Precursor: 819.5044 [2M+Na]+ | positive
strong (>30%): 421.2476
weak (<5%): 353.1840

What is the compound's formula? C24H34N2O3
Fragment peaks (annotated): 353.1840 C19H26N2NaO3+
Groups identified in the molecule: amide, methoxy, benzene ring, piperidine
Canonical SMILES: CCCC(=O)NC1CCCN(C(=O)C2(c3ccc(OC)cc3)CC3(CCC3)C2)C1
Instrument: Bruker timsTOF Pro 2
Which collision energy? 60 eV
CCS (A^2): 288.6
